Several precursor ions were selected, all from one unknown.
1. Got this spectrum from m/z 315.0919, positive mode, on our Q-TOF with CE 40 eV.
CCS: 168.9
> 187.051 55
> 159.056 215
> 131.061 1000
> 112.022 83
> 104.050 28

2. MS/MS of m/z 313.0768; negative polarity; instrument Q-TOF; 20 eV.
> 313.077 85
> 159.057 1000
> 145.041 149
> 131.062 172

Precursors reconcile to 314.0846 from 315.0919 as [M+H]+; 314.0841 from 313.0768 as [M-H]-.
{"formula": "C15H14N4O2S", "fragments": "from the [M+H]+ precursor, 187.051 C10H7N2O2+, 159.056 C9H7N2O+, 131.061 C8H7N2+, 112.022 C5H6NS+", "smiles": "Cc1cnc(CNC(=O)Cn2c(=O)cnc3ccccc32)s1"}
